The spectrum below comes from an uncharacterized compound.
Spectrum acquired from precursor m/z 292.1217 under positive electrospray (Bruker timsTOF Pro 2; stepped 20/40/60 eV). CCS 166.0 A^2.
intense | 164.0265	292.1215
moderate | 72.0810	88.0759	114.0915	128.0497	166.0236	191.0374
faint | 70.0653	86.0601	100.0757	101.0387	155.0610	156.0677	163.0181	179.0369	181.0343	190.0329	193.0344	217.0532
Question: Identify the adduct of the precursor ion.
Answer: [M+H]+
Question: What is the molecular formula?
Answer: C15H18ClN3O
Question: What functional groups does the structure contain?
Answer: tertiary amine, aniline nitrogen, benzene ring, pyridine, morpholine, aryl chloride
Question: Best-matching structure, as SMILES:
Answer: Clc1cccc2c(NCC3CN(C)CCO3)ccnc12
